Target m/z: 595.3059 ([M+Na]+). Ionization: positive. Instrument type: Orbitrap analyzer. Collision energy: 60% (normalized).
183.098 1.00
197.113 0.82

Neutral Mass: 572.3170
Formula: C25H44N6O9
Np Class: Amino acids and Peptides; Oligopeptides; Cyclic peptides
Groups: lactam
Smiles: O=C1CCC(=O)N(O)CCCCCNC(=O)CCC(=O)N(O)CCCCNC(=O)CCC(=O)N(O)CCCCN1
Name: Desferrioxamine X1
Reported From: Streptomyces olivaceus
